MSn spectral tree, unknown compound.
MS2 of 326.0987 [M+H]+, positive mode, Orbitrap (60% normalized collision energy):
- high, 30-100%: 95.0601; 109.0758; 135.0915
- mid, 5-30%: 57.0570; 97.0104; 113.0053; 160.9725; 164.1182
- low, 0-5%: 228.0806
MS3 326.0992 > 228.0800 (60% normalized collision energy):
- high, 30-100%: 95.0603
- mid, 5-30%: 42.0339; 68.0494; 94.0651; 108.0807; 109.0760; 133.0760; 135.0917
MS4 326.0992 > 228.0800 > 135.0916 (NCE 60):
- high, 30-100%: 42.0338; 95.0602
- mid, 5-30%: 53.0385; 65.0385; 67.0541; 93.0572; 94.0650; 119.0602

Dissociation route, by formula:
C14H20N3O2S2+ -(C5H6S)-> C9H14N3O2S+ -(CH3NO2S)-> C8H11N2+
FORMULA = C14H19N3O2S2
SMILES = Cc1ccc(S(=O)(=O)N2CCCC(c3ccn(C)n3)C2)s1
